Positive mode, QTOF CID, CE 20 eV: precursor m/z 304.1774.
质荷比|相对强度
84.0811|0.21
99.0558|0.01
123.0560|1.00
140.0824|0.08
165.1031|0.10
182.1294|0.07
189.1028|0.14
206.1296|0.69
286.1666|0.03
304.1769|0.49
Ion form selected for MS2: [M+H]+
Assigned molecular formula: C15H21N5O2
Structural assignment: Cc1[nH]nc(C(=O)NC2CCCC2Oc2cnn(C)c2)c1C
